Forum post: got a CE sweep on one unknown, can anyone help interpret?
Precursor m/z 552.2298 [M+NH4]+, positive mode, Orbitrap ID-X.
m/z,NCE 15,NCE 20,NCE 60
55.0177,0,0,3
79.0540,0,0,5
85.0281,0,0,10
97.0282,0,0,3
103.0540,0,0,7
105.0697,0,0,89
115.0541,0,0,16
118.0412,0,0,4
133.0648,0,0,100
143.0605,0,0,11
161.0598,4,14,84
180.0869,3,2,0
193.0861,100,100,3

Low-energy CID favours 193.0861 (C11H13O3+), whereas high-energy CID favours 133.0648 (C9H9O+).
{"formula": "C23H34O14", "class": "Organic oxygen compounds > Organooxygen compounds > Carbohydrates and carbohydrate conjugates", "smiles": "COc1cc(C=CCOC2OC(CO)C(O)C(O)C2O)cc(OC)c1OC1OC(CO)C(O)C(O)C1O", "name": "Isosyringinoside"}
